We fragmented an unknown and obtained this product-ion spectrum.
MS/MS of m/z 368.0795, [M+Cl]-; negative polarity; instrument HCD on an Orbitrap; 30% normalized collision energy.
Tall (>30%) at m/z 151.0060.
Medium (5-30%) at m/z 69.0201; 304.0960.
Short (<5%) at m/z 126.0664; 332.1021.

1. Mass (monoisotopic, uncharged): 333.1105
2. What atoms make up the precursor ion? C14H16Cl2N7O-
3. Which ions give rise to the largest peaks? 69.0201 CHN4-
4. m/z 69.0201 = CHN4-
5. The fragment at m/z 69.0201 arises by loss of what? C13H15Cl2N3O
6. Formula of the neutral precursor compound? C14H16ClN7O
7. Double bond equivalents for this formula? 10
8. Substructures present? amide; benzene ring; imidazole; aryl chloride
9. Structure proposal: O=C(CCCn1cnnn1)NCCn1cnc2cc(Cl)ccc21
